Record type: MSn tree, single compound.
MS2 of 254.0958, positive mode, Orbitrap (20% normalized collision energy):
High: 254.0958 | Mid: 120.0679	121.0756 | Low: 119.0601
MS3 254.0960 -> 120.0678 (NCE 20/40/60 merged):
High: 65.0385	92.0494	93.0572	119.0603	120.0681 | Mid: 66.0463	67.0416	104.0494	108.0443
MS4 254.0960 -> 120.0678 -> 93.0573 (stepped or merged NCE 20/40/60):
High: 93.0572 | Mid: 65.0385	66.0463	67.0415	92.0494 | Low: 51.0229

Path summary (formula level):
C11H16N3O2S+ -(C4H8NO2S)-> C7H8N2+ -(CHN)-> C6H7N+
Precursor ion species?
[M+H]+
What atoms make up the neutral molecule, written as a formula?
C11H15N3O2S
Structure, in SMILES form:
O=S(=O)(N1CCCC1)N1CCc2cccnc21
What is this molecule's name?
1-{1H,2H,3H-pyrrolo[2,3-b]pyridine-1-sulfonyl}pyrrolidine
